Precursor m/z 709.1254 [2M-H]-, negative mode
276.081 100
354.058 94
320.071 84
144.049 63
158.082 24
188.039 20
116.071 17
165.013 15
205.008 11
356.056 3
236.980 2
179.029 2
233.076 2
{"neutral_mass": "355.0660", "formula": "C14H17N3O4S2", "smiles": "CC(C)C(NC(=O)CSCc1cc(=O)n2ccsc2n1)C(=O)O", "instrument": "Bruker timsTOF Pro 2", "collision_energy": "40 eV", "ccs": "242.7"}
